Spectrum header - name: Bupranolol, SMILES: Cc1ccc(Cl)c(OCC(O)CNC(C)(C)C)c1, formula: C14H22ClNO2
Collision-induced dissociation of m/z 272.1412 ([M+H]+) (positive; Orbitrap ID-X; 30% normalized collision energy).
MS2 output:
• 216.0785:100
• 56.0491:38
• 74.0596:28
• 181.0411:17
• 57.0695:14
• 198.0680:10
• 155.0256:9
• 169.0415:4
• 272.1412:4
